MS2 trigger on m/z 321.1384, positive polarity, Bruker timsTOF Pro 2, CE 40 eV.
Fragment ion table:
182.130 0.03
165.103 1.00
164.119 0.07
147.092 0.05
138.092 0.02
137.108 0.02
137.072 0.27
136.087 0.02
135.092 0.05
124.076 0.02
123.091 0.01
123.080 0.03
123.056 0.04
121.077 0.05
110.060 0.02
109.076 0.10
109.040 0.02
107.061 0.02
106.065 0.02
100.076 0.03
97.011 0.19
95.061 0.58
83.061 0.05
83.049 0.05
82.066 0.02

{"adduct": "[M+H]+", "formula": "C15H20N4O2S", "smiles": "Cn1cc(C2OCCCC2NC(=O)NCc2ccsc2)cn1"}
